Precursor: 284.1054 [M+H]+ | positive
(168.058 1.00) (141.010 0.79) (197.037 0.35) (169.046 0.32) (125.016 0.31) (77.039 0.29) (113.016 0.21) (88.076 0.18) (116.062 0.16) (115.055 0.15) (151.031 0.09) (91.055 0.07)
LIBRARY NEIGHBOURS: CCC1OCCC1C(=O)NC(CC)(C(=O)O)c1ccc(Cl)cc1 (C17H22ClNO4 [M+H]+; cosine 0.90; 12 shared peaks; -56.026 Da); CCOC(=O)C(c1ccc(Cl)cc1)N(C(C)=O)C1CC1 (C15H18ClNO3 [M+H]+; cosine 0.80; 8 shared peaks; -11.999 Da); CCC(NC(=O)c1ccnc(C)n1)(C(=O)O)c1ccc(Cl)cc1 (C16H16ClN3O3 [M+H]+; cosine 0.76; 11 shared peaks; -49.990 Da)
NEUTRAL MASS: 283.0975
FORMULA: C14H18ClNO3
FRAGMENTS: 197.037 C10H10ClO2+; 168.058 C9H11ClN+; 141.010 C7H6ClO+; 125.016 C7H6Cl+; 116.062 C9H8+; 113.016 C6H6Cl+; 88.076 C4H10NO+; 77.039 C6H5+
GROUPS: carboxylic acid; amide; benzene ring; aryl chloride
SMILES: CCC(NC(=O)C(C)C)(C(=O)O)c1ccc(Cl)cc1
INSTRUMENT: Bruker timsTOF Pro 2
COLLISION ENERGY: 20/40/60 eV combined
